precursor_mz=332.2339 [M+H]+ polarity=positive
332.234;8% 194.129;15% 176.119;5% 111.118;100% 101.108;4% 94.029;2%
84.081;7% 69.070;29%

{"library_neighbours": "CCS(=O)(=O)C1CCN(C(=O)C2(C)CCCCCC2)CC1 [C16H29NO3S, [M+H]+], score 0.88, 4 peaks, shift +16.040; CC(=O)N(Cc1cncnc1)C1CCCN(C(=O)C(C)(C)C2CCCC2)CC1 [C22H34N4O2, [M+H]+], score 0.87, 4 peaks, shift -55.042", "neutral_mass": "331.2260", "formula": "C19H29N3O2", "rdbe": "7", "smiles": "C1CCCC1C(C)(C)C(=O)N1CCC(NC(=O)c2ccc[nH]2)CC1", "instrument": "Bruker timsTOF Pro 2", "collision_energy": "stepped 20/40/60 eV", "ccs": "181.6"}
